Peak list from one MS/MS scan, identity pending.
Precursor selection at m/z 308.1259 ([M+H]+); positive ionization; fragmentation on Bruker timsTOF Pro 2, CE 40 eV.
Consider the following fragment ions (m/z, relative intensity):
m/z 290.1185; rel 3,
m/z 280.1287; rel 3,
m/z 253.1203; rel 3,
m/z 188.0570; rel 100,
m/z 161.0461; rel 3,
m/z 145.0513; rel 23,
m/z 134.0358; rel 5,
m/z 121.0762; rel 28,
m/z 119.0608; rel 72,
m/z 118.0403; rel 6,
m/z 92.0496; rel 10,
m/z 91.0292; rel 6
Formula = C15H13N7O
Groups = amide, pyridine, pyrimidine
Smiles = O=C(Nc1ccc(-n2cncn2)cn1)c1ccnc(C2CC2)n1
